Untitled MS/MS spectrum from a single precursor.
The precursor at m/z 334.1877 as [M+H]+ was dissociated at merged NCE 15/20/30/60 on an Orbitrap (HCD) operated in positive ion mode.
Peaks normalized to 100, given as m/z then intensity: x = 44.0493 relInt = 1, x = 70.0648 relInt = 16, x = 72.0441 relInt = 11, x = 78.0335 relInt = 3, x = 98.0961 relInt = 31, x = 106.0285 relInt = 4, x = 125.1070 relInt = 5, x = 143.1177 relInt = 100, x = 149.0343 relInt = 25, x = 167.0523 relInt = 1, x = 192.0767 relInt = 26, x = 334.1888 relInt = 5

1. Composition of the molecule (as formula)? C16H23N5O3
2. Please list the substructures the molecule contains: amide, lactam, urea, pyridine
3. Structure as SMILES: CCN1CCCC(NC(=O)Nc2ccc(C(=O)N(C)C)cn2)C1=O
4. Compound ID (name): 6-{[(1-ethyl-2-oxopiperidin-3-yl)carbamoyl]amino}-N,N-dimethylpyridine-3-carboxamide
